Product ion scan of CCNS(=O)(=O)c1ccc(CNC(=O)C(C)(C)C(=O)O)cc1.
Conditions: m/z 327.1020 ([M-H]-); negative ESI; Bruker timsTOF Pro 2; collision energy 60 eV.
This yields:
+++ (> 30 %): m/z 104.0511 [C7H6N-] / 120.0454
++ (5–30 %): m/z 90.0477 [C7H6-] / 108.0128 [C2H6NO2S-] / 139.9935 [C6H4O2S-] / 154.0084 [C7H6O2S-] / 168.0128 [C7H6NO2S-]
+ (≤ 5 %): m/z 63.9626 [O2S-] / 64.9707 [HO2S-] / 86.0612 [C4H8NO-] / 184.0427 [C8H10NO2S-]
Collision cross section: 172.3
